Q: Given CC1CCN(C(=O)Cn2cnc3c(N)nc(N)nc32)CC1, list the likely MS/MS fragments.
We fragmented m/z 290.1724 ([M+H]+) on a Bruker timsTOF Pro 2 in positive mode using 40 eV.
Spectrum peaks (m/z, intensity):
w (up to 5%) | 100.113	290.173
m (5 to 30%) | 98.097	112.113	121.051	146.047	191.068
s (over 30%) | 163.073
Collision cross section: 175.3
